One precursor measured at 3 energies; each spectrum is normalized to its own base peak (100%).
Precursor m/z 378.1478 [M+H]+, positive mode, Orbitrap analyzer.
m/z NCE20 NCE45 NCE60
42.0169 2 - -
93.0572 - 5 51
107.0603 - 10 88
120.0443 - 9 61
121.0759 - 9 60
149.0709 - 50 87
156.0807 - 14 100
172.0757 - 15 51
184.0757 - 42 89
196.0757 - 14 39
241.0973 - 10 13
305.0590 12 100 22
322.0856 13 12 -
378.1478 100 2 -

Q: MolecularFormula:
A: C18H23N3O4S
Q: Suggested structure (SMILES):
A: CCC(C)NS(=O)(=O)c1ccc(OCC(=O)NCc2ccncc2)cc1
